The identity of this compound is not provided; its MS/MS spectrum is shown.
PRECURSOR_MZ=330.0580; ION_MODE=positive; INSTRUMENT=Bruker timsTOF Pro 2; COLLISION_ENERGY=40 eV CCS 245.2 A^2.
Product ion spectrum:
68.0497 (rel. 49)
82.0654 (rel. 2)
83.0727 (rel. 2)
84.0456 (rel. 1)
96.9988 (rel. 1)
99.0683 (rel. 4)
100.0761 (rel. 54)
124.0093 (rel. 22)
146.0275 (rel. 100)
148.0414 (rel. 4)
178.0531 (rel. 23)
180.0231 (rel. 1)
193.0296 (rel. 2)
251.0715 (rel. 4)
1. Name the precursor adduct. [M+H]+
2. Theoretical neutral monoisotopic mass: 329.0504
3. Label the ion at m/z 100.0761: C5H10NO+
4. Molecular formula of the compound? C12H15N3O4S2
5. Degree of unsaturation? 7
6. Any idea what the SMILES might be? COC1CC(c2nc(-c3cccs3)no2)N(S(C)(=O)=O)C1
